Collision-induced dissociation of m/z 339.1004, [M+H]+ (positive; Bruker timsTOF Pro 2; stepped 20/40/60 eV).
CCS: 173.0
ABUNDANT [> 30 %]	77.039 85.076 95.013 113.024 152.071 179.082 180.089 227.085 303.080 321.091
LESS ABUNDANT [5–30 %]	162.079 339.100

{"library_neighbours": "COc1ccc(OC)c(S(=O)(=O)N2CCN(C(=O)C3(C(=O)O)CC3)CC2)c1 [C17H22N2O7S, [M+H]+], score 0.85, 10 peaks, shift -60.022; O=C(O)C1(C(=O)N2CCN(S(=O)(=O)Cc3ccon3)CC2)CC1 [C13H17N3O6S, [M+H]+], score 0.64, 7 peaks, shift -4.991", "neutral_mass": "338.0936", "candidate_formulas": "C15H18N2O5S (-1.5 ppm), C11H11F5N6O (+4.9 ppm), C7H18Cl2F2N8O (-5.2 ppm), C13H23O6PS (-6.4 ppm), C11H19F4O5P (+7.4 ppm); 91 CHNOPSFCl formulas within 10 ppm", "formula": "C15H18N2O5S", "rdbe": "8", "groups": "carboxylic acid, amide, sulfonamide, benzene ring, piperazine", "smiles": "O=C(O)C1(C(=O)N2CCN(S(=O)(=O)c3ccccc3)CC2)CC1"}
